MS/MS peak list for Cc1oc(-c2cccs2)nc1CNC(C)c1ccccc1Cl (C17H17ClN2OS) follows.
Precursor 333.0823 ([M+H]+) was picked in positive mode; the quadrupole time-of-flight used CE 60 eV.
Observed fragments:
77.039=9 C6H5+, 103.055=20 C8H7+, 110.006=100, 139.031=3 C8H8Cl+, 178.033=5 C9H8NOS+
